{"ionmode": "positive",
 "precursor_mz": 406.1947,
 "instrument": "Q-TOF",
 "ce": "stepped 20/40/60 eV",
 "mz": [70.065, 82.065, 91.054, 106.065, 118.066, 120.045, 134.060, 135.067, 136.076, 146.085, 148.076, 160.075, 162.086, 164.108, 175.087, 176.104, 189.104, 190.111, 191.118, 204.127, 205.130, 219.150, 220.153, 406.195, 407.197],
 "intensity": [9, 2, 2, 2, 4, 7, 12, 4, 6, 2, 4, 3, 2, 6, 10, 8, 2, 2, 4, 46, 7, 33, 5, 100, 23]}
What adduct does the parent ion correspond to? [M+H]+. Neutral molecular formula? C21H25F2N3O3. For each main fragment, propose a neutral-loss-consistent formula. 191.118 C11H15N2O+, 160.075 C10H10NO+, 148.076 C9H10NO+, 136.076 C8H10NO+, 134.060 C8H8NO+, 120.045 C7H6NO+, 118.066 C8H8N+, 70.065 C4H8N+. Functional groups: amide; tertiary amine; aniline nitrogen; benzene ring; piperazine. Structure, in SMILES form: CCOc1ccccc1N1CCN(CC(=O)Nc2ccc(OC(F)F)cc2)CC1. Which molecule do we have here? N-[4-(difluoromethoxy)phenyl]-2-[4-(2-ethoxyphenyl)piperazin-1-yl]acetamide.
